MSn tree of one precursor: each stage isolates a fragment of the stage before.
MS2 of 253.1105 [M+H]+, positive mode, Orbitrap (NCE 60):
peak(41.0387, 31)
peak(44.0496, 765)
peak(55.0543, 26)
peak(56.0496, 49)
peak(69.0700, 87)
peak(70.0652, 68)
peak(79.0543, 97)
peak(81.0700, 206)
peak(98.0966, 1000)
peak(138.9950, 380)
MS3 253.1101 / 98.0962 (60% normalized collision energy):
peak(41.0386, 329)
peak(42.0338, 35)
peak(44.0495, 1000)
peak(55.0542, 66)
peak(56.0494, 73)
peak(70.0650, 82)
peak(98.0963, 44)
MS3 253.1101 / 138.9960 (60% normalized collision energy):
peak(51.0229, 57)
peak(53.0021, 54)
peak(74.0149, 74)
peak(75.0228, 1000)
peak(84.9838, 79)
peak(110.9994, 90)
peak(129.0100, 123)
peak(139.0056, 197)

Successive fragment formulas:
C13H18ClN2O+, minus C7H6ClNO gives C6H12N+
FORMULA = C13H17ClN2O
NAME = N-(Azepan-4-yl)-3-chlorobenzamide
SMILES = O=C(NC1CCCNCC1)c1cccc(Cl)c1
